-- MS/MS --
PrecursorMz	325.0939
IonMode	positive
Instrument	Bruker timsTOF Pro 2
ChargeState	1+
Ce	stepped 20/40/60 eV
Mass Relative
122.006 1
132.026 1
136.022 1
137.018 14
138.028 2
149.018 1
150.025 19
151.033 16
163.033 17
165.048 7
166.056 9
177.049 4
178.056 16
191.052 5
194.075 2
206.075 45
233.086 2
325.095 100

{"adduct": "[M+H]+", "precursor_ion": "C14H15F2N4OS+", "formula": "C14H14F2N4OS", "groups": "aniline nitrogen, thiophene, pyrimidine", "name": "N-{[5-(difluoromethyl)-1,2-oxazol-3-yl]methyl}-6-ethyl-2-methylthieno[2,3-d]pyrimidin-4-amine", "smiles": "CCc1cc2c(NCc3cc(C(F)F)on3)nc(C)nc2s1"}
